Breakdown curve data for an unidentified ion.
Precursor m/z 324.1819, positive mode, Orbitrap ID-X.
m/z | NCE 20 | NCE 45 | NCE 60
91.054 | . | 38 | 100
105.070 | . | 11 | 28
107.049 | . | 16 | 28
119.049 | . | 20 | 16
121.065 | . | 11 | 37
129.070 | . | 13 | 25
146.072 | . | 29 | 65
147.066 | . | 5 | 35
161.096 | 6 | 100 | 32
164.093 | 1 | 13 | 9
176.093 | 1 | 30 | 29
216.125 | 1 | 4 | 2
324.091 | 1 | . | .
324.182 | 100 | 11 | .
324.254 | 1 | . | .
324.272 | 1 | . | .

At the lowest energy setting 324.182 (C18H22N5O+) is the base peak; at the highest, 91.054 (C7H7+) is.
1. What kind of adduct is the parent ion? [M+H]+
2. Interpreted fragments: 176.093 C8H10N5+, 164.093 C7H10N5+, 161.096 C11H13O+, 147.066 C7H7N4+, 129.070 C10H9+, 121.065 C8H9O+, 119.049 C8H7O+, 107.049 C7H7O+
3. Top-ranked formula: C18H21N5O
4. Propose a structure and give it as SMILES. COc1cccc(C2CCCN2c2nc(C)nc3c2cnn3C)c1
